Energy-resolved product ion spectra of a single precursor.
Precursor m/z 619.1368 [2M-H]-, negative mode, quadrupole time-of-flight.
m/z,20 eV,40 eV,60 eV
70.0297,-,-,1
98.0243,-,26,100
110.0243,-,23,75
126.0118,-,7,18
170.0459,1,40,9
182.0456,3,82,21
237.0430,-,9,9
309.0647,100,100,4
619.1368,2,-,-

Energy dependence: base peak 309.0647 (C14H14ClN2O4-) at low CE -> 98.0243 (C4H4NO2-) at high CE.
Annotated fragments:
309.0647 C14H14ClN2O4-; 182.0456 C8H8NO4-; 170.0459 C7H8NO4-; 126.0118 C6H5ClN-; 110.0243 C5H4NO2-; 98.0243 C4H4NO2-
Top-ranked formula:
C14H15ClN2O4
Structure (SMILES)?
O=C(O)CCNC(=O)C1CC(=O)N(c2ccc(Cl)cc2)C1
